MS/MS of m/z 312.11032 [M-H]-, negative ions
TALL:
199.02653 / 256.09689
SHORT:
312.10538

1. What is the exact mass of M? 313.1175
2. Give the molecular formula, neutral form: C15H15N5O3
3. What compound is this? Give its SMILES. CCCCn1c(=O)c(C(=O)c2nn[nH]n2)c(O)c2ccccc21
4. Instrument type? Orbitrap ID-X
5. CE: NCE 20%
